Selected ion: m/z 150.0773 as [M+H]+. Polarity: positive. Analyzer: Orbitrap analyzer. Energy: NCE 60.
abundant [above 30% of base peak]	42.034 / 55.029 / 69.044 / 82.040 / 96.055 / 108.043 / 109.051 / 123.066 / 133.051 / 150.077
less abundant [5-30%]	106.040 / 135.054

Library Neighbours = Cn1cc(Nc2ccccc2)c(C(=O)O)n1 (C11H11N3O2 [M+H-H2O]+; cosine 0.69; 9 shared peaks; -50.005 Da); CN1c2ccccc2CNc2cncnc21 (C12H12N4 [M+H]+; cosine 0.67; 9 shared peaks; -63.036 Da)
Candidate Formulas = C6H7N5 (-0.8 ppm)
Formula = C6H7N5
Np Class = Alkaloids > Histidine alkaloids > Imidazole alkaloids
Smiles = Cn1cnc(=N)c2[nH]cnc21
Name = 3-Methyladenine
Reported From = Spongosorites genitrix
